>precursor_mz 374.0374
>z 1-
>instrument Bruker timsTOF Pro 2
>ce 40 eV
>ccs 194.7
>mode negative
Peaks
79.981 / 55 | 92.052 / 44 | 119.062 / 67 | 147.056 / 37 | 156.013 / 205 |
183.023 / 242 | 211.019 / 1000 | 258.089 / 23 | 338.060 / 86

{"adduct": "[M-H]-", "formula": "C17H14ClN3O3S", "fragments": "338.060 C17H12N3O3S-; 183.023 C7H7N2O2S-; 156.013 C6H6NO2S-; 79.981 H2NO2S-", "groups": "amide, sulfonamide, benzene ring, pyridine, aryl chloride", "name": "4-chloro-N-[(3-sulfamoylphenyl)methyl]quinoline-2-carboxamide", "smiles": "NS(=O)(=O)c1cccc(CNC(=O)c2cc(Cl)c3ccccc3n2)c1"}
